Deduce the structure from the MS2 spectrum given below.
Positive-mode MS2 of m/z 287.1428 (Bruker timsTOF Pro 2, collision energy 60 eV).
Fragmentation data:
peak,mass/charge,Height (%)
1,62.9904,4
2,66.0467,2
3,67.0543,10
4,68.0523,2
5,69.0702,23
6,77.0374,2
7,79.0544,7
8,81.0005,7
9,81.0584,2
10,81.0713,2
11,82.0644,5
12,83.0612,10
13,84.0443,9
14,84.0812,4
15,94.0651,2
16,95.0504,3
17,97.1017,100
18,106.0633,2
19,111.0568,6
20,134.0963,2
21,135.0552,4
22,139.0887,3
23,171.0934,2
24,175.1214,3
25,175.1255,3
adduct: [M+H]+
formula: C13H22N2O3S
smiles: C1CCCC1(CC)c1nc(C(C)(C)S(C)(=O)=O)no1
